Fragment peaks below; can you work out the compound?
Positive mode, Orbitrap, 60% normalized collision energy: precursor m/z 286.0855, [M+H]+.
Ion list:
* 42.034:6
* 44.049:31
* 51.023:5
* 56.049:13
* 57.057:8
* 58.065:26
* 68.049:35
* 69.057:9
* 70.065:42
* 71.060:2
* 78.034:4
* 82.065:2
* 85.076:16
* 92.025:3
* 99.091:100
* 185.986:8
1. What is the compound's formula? C11H15N3O4S
2. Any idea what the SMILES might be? S(=O)(=O)(c1ccccc1[N+](=O)[O-])N1CCCNCC1
